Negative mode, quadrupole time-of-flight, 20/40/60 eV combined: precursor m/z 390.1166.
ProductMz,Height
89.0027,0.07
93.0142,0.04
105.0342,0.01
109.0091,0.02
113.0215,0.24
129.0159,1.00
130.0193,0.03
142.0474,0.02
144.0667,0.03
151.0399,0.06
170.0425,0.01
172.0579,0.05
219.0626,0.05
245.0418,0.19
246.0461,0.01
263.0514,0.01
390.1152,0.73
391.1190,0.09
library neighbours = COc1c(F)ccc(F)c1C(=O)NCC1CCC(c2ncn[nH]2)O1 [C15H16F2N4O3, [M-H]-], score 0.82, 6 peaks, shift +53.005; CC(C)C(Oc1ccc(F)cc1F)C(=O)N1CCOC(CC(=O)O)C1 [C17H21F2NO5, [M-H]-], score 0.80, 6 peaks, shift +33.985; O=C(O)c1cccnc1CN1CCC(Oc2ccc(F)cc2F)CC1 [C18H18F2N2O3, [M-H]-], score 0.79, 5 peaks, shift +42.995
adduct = [M-H]-
formula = C20H19F2NO5
smiles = O=C(O)CC1CN(C(=O)C(Oc2ccc(F)c(F)c2)c2ccccc2)CCO1
